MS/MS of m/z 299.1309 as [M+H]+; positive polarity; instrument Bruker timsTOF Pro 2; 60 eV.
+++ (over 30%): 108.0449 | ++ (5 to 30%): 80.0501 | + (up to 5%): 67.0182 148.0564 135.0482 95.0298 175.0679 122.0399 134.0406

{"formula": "C16H15FN4O", "smiles": "Cc1[nH]ccc1C(=O)NCc1ccn(-c2ccc(F)cc2)n1", "name": "N-{[1-(4-fluorophenyl)-1H-pyrazol-3-yl]methyl}-2-methyl-1H-pyrrole-3-carboxamide"}
